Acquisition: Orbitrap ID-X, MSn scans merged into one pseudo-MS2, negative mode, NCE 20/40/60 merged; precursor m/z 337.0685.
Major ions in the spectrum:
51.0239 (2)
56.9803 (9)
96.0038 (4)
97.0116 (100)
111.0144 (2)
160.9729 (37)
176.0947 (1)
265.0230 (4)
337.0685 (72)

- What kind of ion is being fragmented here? [M-H]-
- Precursor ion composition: C15H17N2O3S2-
- What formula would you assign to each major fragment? 265.0230 C12H11NO2S2-; 160.9729 C5H5O2S2-; 97.0116 C5H5S-; 96.0038 C5H4S-
- Formula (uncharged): C15H18N2O3S2
- Structure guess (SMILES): Cc1ccc(S(=O)(=O)Nc2ccc(CC(=O)N(C)C)cc2)s1
